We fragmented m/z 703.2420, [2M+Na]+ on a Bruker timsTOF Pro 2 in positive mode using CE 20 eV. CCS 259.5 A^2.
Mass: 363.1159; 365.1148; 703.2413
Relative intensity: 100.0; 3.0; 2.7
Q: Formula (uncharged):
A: C16H21FN2O3S
